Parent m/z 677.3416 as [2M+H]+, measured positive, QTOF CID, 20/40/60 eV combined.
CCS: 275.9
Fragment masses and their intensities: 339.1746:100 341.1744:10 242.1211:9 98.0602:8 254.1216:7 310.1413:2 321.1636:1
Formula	C17H26N2O3S
Precursor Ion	C34H53N4O6S2+
Smiles	CC(C)(C)c1ccc(S(=O)(=O)CCNC(=O)C2CCNC2)cc1
